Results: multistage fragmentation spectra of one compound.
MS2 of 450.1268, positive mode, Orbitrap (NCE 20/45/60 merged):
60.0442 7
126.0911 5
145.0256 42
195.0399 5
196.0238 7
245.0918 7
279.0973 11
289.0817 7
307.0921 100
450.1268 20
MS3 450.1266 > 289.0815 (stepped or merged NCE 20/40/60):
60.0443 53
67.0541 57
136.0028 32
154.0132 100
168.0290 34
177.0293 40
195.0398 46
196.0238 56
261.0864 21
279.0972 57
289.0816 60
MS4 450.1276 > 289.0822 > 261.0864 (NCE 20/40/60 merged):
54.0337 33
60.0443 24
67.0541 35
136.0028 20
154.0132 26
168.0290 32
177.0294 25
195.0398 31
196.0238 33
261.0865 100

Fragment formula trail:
C21H19F3N3O5+ -(C7H6F3N)-> C14H13N2O5+
What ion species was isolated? [M+H]+. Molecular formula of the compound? C21H18F3N3O5. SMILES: O=C(NCc1c(F)cc(F)cc1F)c1cn2c(c(O)c1=O)C(=O)N1C3CCC(C3)OC1C2. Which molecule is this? Bictegravir.
